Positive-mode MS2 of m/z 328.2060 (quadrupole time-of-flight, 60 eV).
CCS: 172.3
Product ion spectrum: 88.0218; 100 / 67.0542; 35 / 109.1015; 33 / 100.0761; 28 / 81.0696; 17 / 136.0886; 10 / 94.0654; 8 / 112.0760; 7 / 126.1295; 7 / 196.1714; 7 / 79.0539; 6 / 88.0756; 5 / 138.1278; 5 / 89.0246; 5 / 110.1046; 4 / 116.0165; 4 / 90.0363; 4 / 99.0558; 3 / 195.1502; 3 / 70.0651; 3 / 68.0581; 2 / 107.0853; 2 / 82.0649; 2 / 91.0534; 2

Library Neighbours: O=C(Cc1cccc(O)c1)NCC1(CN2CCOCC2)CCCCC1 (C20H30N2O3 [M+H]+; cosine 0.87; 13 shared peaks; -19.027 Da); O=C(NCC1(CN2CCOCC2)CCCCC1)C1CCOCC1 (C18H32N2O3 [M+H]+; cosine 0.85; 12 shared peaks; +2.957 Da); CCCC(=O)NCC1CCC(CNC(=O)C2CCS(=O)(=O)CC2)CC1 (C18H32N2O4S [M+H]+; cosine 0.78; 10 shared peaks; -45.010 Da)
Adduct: [M+H]+
Candidate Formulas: C16H29N3O2S (+2.1 ppm), C14H31FNO4P (+3.8 ppm), C13H27F2N3O4 (+5.4 ppm); 23 CHNOPSFCl formulas within 10 ppm
Formula: C16H29N3O2S
Fragments: 126.1295 C8H16N+; 112.0760 C6H10NO+; 109.1015 C8H13+; 100.0761 C5H10NO+; 94.0654 C6H8N+; 88.0218 C3H6NS+; 81.0696 C6H9+; 67.0542 C5H7+
Smiles: O=C(NCC1(CN2CCOCC2)CCCCC1)C1CSCN1
